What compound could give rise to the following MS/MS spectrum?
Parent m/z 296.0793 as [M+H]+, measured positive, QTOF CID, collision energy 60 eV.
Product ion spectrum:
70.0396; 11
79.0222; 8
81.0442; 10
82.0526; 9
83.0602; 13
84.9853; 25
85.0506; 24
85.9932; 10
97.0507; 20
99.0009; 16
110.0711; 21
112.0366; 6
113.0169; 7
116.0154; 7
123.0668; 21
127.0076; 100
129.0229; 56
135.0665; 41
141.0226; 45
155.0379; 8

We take [M+H]+, so the intact neutral weighs 296.0793 - 1.0073 = 295.0720 Da.
44 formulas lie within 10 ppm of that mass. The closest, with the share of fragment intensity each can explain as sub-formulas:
C9H12F3N5OS +1.9 ppm, 100%
C11H13N5O3S -6.4 ppm, 100%
C11H13ClF3N3O +7.1 ppm, 100%
C10H13F3N3O2P +7.7 ppm, 100%
The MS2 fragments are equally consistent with C9H12F3N5OS and with C11H13N5O3S; C9H12F3N5OS is the formula (+1.9 ppm, RDBE 5).
Breaking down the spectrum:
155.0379 C5H7N4S+, loss of C4H6F3NO
141.0226 C4H5N4S+, loss of C5H8F3NO
129.0229 C3H5N4S+, loss of C6H8F3NO
127.0076 C3H3N4S+, loss of C6H10F3NO
123.0668 C5H7N4+, loss of C4H6F3NOS
112.0366 C3H5F3N+, loss of C6H8N4OS
110.0711 C5H8N3+, loss of C4H5F3N2OS
97.0507 C3H5N4+, loss of C6H8F3NOS
85.0506 C2H5N4+, loss of C7H8F3NOS
All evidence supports C9H12F3N5OS with the connectivity C=CCn1c(N)nnc1SCC(=O)NCC(F)(F)F.
